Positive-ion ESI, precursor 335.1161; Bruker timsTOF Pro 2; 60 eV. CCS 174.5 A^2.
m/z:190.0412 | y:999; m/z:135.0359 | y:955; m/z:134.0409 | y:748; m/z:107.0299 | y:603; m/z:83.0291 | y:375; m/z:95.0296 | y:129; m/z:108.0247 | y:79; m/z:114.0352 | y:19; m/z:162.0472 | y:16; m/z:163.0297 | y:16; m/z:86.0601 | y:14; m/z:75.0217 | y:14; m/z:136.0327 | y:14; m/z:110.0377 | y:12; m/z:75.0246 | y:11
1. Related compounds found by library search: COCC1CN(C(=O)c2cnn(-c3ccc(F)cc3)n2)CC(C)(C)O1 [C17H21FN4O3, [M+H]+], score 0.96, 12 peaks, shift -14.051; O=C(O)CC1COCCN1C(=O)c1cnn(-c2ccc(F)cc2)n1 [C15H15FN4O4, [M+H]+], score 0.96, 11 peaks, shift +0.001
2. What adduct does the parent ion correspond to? [M+H]+
3. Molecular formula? C15H15FN4O4
4. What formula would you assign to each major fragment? 190.0412 C9H5FN3O+; 95.0296 C6H4F+
5. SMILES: O=C(O)CC1CN(C(=O)c2cnn(-c3ccc(F)cc3)n2)CCO1
6. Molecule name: 2-{4-[2-(4-fluorophenyl)-2H-1,2,3-triazole-4-carbonyl]morpholin-2-yl}acetic acid
